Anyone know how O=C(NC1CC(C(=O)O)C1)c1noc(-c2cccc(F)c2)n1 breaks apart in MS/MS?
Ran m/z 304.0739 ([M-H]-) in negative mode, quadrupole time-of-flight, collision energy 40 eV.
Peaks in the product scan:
+++ (over 30%)	163.032
++ (5 to 30%)	95.031; 120.025
CCS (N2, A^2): 185.6
